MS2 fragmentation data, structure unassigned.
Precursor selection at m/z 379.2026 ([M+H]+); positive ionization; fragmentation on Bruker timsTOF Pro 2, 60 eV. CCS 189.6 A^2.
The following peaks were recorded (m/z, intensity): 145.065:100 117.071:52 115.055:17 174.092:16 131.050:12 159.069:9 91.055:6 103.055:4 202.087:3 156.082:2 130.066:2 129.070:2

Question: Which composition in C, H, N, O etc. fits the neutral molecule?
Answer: C23H26N2O3
Question: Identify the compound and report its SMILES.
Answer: CC1(C)C(=O)N(CC(=O)Nc2c(CC)cccc2CC)C(=O)c2ccccc21
